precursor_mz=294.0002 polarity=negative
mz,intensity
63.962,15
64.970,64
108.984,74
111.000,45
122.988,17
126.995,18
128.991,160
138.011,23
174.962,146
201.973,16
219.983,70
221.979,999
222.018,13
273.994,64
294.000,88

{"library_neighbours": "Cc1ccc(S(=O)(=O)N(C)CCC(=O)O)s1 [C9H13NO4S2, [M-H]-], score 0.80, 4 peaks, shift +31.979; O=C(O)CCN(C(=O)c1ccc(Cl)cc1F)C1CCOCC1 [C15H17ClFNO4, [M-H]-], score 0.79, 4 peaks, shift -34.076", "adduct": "[M-H]-", "neutral_mass": "295.0081", "candidate_formulas": "C14H5F4NS (-1.4 ppm), C13H10ClNO3S (+1.6 ppm), C10H11ClFNO4S (-2.2 ppm); 30 CHNOPSFCl formulas within 5 ppm", "formula": "C10H11ClFNO4S", "fragments": "273.994 C10H9ClNO4S-, 174.962 C6H4ClO2S-, 128.991 C6H3ClF-, 108.984 C6H2Cl-, 64.970 HO2S-", "smiles": "CN(CCC(=O)O)S(=O)(=O)c1ccc(Cl)cc1F", "instrument": "Orbitrap ID-X", "collision_energy": "merged NCE 15/20/60"}
